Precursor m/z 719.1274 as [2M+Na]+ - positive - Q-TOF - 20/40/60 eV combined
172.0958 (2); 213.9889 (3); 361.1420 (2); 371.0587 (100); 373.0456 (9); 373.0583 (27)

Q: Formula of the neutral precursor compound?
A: C17H17ClN2O2S
